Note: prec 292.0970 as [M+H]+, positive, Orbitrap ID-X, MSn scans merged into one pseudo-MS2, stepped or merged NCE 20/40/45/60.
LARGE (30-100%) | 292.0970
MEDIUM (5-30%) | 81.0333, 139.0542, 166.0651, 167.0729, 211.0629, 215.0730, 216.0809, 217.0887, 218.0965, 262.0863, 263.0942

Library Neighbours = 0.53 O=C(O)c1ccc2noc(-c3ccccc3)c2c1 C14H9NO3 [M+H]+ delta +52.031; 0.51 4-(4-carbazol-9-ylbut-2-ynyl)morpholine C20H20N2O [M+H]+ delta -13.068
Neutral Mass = 291.0895
Formula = C18H13NO3
Fragments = 262.0863 C17H12NO2+, 218.0965 C16H12N+, 217.0887 C16H11N+, 216.0809 C16H10N+, 215.0730 C16H9N+, 211.0629 C13H9NO2+, 167.0729 C12H9N+, 166.0651 C12H8N+
Groups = carboxylic acid, benzene ring, pyridine, furan
Smiles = O=C(O)c1c2c(nc3ccccc13)C(=Cc1ccco1)CC2
